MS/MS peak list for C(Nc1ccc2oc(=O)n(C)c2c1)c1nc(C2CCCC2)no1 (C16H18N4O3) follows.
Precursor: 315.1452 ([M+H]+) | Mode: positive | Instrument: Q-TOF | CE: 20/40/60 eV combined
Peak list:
strong (>30%): 177.0667
medium (5-30%): 92.0500 120.0448 148.0397 149.0478 175.0508 315.1456
weak (<5%): 139.0870 164.0584
CCS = 181.9
